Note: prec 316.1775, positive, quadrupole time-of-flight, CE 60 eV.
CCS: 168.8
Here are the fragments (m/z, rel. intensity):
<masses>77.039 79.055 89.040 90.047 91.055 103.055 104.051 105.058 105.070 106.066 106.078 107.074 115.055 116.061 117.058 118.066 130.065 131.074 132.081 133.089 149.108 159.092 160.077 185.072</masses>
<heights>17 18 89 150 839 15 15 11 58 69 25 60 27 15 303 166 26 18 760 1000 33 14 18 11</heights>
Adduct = [M+H]+
Formula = C16H21N5O2
Groups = amide; imide; aniline nitrogen; urea; benzene ring; pyrazole
Smiles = Cc1cc(C)n(Cc2cccc(NC(C)C(=O)NC(N)=O)c2)n1
Name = [2-({3-[(3,5-dimethyl-1H-pyrazol-1-yl)methyl]phenyl}amino)propanoyl]urea
